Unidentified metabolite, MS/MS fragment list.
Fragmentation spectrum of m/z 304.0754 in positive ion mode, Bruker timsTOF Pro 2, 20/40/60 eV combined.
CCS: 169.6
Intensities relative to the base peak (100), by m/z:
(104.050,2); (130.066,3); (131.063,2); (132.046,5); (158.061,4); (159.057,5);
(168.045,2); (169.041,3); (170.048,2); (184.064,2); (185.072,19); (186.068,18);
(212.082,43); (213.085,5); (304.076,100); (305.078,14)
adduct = [M+H]+
formula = C14H13N3O3S
groups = sulfone; benzene ring; furan; pyrimidine
smiles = O=S1(=O)CCC(Nc2ncnc3c2oc2ccccc23)C1
